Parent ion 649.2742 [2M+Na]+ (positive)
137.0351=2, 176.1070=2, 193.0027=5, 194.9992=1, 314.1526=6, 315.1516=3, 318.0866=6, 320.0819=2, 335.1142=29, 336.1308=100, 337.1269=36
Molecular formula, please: C17H19N3O3. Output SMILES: COc1ccc(C2CCCN2C(=O)Cn2cccnc2=O)cc1. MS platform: Bruker timsTOF Pro 2. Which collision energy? 20/40/60 eV combined. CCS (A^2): 236.8.
